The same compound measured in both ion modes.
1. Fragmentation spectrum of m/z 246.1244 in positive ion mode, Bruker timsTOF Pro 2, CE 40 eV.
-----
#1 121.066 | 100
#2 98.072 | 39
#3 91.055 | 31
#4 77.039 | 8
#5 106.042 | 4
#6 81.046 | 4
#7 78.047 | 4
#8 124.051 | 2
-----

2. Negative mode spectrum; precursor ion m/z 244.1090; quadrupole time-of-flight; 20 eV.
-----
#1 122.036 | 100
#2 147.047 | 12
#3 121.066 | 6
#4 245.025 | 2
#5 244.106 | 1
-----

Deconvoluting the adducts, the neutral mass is 245.1171 from 246.1244 as [M+H]+, 245.1163 from 244.1090 as [M-H]-.
FORMULA	C13H15N3O2
FRAGMENTS	from the [M+H]+ precursor, 121.066 C8H9O+, 106.042 C5H4N3+, 98.072 C4H8N3+, 91.055 C7H7+, 77.039 C6H5+
SMILES	COc1cccc(CC(=O)Nc2cc(C)n[nH]2)c1
